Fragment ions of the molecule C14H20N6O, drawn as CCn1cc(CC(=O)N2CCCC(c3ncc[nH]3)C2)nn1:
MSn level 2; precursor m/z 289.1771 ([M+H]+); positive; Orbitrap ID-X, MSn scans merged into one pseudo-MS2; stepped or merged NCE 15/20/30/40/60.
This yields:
#M/Z	Relative intensity	ion
289.1772	100	C14H21N6O+
178.0976	5	C9H12N3O+
152.1182	45	C8H14N3+
138.0662	26	C6H8N3O+
135.0917	4	C8H11N2+
123.0916	19	C7H11N2+
110.0600	14	C6H8NO+
110.0348	22	C4H4N3O+
95.0603	15	C5H7N2+
83.0603	4	C4H7N2+
82.0525	8	C4H6N2+
82.0287	11	C4H4NO+
81.0447	9	C4H5N2+
70.0650	3	C4H8N+
55.0178	6	C3H3O+
54.0338	5	C3H4N+
